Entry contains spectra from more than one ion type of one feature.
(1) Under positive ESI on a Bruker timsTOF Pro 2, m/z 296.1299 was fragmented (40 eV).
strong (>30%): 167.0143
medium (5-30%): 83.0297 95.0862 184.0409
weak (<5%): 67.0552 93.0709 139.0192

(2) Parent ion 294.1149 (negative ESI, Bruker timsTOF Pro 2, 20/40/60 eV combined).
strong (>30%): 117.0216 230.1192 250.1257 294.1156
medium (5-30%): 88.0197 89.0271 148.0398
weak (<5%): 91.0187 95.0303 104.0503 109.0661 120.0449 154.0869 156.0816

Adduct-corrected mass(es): 295.1226 from 296.1299 as [M+H]+, 295.1222 from 294.1149 as [M-H]-.
{"formula": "C15H18FNO4", "fragments": "from the [M+H]+ precursor, 184.0409 C8H7FNO3+; 167.0143 C8H4FO3+; 139.0192 C7H4FO2+; 95.0862 C7H11+; 67.0552 C5H7+", "smiles": "C(=O)(NCC1CCCCC1O)c1ccc(C(=O)O)cc1F", "name": "3-fluoro-4-{[(2-hydroxycyclohexyl)methyl]carbamoyl}benzoic acid"}
